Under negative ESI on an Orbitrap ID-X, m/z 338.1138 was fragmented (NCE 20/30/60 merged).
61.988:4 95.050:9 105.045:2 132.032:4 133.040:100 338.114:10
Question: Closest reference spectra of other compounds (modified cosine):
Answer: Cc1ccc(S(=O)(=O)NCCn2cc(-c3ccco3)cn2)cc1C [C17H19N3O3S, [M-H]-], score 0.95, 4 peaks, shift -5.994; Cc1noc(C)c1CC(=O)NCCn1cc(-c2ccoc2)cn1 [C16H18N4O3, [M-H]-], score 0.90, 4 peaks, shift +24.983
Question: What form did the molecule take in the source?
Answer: [M-H]-
Question: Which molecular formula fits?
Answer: C18H17N3O4
Question: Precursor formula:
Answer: C18H16N3O4-
Question: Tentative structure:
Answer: COC(=O)c1ccc(C(=O)NCCn2cc(-c3ccco3)cn2)cc1
